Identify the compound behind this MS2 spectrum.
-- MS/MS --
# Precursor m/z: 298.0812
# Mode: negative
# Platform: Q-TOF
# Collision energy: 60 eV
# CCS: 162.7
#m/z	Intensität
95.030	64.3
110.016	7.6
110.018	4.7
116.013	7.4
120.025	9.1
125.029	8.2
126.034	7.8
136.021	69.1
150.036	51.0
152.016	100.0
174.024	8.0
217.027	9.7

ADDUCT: [M-H]-
FORMULA: C13H12F3N3O2
GROUPS: amide; benzene ring; pyrazole; aryl fluoride
SMILES: C(Oc1cc(F)ccc1NC(=O)c1cnn(C)c1)C(F)F
